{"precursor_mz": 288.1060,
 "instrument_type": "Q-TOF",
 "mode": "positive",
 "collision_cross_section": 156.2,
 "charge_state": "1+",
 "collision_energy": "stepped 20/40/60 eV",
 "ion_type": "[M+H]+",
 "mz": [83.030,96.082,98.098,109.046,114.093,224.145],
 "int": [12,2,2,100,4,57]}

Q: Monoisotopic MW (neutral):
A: 287.0991
Q: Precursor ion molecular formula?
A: C13H19FNO3S+
Q: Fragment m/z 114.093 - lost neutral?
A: C7H7FO2S
Q: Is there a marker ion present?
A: 109.046 = fluorobenzyl
Q: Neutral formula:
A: C13H18FNO3S
Q: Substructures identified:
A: alcohol, sulfonamide, benzene ring, piperidine, aryl fluoride
Q: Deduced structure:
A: C1(CO)CCCN(S(=O)(=O)Cc2cccc(F)c2)C1
